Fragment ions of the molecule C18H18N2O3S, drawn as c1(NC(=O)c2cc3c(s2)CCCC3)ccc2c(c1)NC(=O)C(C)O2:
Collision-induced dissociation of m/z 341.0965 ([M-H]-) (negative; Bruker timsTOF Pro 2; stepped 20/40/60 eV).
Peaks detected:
strong (>30%): 341.097 285.071 203.047 137.043
medium (5-30%): 298.091 175.052 160.041 149.036
weak (<5%): 109.013
CCS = 190.6
